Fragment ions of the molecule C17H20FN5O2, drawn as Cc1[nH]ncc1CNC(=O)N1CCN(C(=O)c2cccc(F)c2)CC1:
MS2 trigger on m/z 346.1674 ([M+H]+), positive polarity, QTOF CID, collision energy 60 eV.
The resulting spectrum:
ms2 = [
    (95.0612, 100),
    (123.0248, 29, "C7H4FO+"),
    (95.0299, 25, "C6H4F+"),
    (83.0613, 18, "C4H7N2+"),
    (68.0506, 6, "C4H6N+"),
    (66.0352, 2)
]
CCS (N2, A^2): 172.2
